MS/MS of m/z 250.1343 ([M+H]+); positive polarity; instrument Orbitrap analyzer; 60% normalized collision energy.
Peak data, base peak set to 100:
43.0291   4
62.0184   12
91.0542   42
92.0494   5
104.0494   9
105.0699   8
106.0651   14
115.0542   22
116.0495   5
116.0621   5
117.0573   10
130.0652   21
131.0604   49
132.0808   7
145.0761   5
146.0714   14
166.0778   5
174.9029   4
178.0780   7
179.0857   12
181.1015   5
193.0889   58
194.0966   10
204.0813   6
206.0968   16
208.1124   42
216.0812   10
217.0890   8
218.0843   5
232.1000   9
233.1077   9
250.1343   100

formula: C16H15N3
name: epinastine
smiles: c12ccccc1Cc1ccccc1N1C(N)=NCC21
